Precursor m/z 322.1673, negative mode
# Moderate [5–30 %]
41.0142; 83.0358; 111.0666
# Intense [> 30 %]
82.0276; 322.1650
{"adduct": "[M-H]-", "formula": "C18H21N5O", "groups": "aniline nitrogen, benzene ring", "name": "N-{4-[(4-ethoxybenzyl)amino]benzyl}-1H-1,2,4-triazol-5-amine", "smiles": "n1cnc(NCc2ccc(NCc3ccc(OCC)cc3)cc2)[nH]1", "instrument": "Orbitrap ID-X, MSn scans merged into one pseudo-MS2", "collision_energy": "merged NCE 20/30/40/60"}
